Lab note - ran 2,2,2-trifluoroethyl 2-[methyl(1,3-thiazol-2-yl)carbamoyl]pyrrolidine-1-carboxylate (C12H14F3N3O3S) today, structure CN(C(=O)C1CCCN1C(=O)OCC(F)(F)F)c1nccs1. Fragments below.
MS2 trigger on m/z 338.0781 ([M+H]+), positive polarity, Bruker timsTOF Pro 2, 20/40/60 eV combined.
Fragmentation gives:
83.011 203
110.022 129
115.033 61
152.069 46
153.053 60
196.059 999
210.070 22
238.065 38
338.079 100
Ion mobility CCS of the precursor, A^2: 168.2
